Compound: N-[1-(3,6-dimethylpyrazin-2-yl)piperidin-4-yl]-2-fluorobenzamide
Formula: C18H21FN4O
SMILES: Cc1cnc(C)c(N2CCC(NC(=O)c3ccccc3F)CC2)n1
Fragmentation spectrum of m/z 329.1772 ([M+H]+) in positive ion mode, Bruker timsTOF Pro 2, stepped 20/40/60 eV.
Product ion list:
80.0507/33
82.0664/38 C5H8N+
95.0303/26 C6H4F+
107.0615/115
109.0771/159
123.0252/136 C7H4FO+
136.0879/829
162.1037/63
190.1349/414
206.0982/21 C12H13FNO+
329.1780/1000 C18H22FN4O+
